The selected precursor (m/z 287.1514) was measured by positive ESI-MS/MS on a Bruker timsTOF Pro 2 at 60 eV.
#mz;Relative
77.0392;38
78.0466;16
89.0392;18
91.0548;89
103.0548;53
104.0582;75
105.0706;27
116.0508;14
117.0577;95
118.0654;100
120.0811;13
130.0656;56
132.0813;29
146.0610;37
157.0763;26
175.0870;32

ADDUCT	[M+H]+
NEUTRAL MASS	286.1430
PRECURSOR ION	C15H19N4O2+
FRAGMENTS	118.0654 C8H8N+; 117.0577 C8H7N+; 91.0548 C7H7+
FORMULA	C15H18N4O2
RDBE	9
SMILES	CC(C)c1nc(CNc2ccc3c(c2)C(=O)NCC3)no1
NAME	7-({[5-(propan-2-yl)-1,2,4-oxadiazol-3-yl]methyl}amino)-1,2,3,4-tetrahydroisoquinolin-1-one
